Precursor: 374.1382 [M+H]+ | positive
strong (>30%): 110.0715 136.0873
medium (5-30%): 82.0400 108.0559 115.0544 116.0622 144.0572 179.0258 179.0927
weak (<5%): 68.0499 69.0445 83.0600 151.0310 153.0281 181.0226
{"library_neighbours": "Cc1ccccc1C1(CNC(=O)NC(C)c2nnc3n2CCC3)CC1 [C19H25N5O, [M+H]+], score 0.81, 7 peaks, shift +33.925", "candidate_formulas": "C18H20ClN5O2 (+1.0 ppm), C21H18F3NO2 (+5.3 ppm), C17H21F2NO6 (-7.4 ppm), C14H15F4N7O (+9.4 ppm); 93 CHNOPSFCl formulas within 10 ppm", "formula": "C18H20ClN5O2", "precursor_ion": "C18H21ClN5O2+", "groups": "urea, benzene ring, furan, aryl chloride", "smiles": "c1(C(C)NC(=O)NC(C)c2nnc3n2CCC3)cc2cc(Cl)ccc2o1", "instrument": "Bruker timsTOF Pro 2", "collision_energy": "60 eV", "ccs": "184.4"}
